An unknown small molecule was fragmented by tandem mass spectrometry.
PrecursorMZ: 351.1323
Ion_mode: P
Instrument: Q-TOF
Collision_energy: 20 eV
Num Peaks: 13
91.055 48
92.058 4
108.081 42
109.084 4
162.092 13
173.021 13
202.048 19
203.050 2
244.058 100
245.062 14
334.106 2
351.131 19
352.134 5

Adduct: [M+H]+
Neutral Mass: 350.1242
Precursor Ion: C18H18F3N2O2+
Formula: C18H17F3N2O2
Smiles: O=C(CCNC(=O)c1cccc(C(F)(F)F)c1)NCc1ccccc1
